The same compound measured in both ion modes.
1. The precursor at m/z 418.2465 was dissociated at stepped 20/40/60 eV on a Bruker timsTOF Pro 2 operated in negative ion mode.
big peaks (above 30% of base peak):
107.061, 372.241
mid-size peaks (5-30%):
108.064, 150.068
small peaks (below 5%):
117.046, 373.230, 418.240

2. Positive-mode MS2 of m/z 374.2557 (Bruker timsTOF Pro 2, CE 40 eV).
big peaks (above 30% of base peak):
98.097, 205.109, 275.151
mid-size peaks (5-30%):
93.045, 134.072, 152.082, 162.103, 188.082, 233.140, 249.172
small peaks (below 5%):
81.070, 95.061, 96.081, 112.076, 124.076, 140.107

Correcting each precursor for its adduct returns 373.2483 from 418.2465 as [M+HCOO]-; 373.2484 from 374.2557 as [M+H]+.
formula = C20H31N5O2
fragments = from the [M+HCOO]- precursor, 372.241 C20H30N5O2-, 150.068 C7H8N3O-, 117.046 C7H5N2-, 107.061 C6H7N2-
smiles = CC(=O)N(Cc1cncnc1)C1CCCN(C(=O)NCC2CCCC2)CC1
name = N-(cyclopentylmethyl)-4-{N-[(pyrimidin-5-yl)methyl]acetamido}azepane-1-carboxamide
